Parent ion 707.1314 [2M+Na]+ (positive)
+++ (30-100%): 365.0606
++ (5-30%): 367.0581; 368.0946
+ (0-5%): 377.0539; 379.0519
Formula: C14H18N2O4S2
Instrument: Bruker timsTOF Pro 2
Collision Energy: 20 eV
Ccs: 251.7
